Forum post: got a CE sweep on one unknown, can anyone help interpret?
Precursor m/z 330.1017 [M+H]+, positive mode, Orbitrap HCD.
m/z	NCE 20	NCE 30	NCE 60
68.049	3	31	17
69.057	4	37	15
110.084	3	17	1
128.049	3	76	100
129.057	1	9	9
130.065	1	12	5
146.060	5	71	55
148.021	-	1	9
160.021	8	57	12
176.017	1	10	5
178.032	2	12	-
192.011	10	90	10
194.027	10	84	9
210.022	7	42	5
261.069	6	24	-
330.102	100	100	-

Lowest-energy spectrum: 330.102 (C15H16N5O2S+) on top. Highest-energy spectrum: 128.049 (C9H6N+) on top.
Q: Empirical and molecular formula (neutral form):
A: C15H15N5O2S
Q: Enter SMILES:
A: O=S(=O)(c1cccc2cccnc12)N1CCC(n2ccnn2)C1
